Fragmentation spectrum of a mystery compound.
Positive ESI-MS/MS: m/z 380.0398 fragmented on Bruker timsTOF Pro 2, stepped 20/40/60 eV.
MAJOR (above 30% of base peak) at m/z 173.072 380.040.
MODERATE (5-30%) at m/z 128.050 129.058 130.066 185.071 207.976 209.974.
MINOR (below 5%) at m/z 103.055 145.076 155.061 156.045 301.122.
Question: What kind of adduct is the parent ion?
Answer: [M+H]+
Question: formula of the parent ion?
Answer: C19H15BrN3O+
Question: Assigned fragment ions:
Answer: 207.976 C9H7BrN+; 185.071 C11H9N2O+; 173.072 C10H9N2O+; 155.061 C10H7N2+; 130.066 C9H8N+; 129.058 C9H7N+; 128.050 C9H6N+
Question: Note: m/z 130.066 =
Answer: C9H8N+
Question: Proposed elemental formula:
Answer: C19H14BrN3O
Question: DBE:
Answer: 14
Question: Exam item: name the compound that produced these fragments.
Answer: N-[(5-bromo-1H-indol-2-yl)methyl]quinoline-6-carboxamide
Question: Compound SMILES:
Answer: c1cc(Br)cc2cc(CNC(=O)c3ccc4ncccc4c3)[nH]c12
